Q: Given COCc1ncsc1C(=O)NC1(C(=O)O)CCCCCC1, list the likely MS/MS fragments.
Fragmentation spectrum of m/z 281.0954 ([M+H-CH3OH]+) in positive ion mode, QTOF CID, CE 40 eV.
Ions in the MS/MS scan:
95.0865:71[C7H11+] 113.0175:100[C4H5N2S+] 122.9997:42[C5H3N2S+] 141.0133:90[C5H5N2OS+]
CCS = 159.4
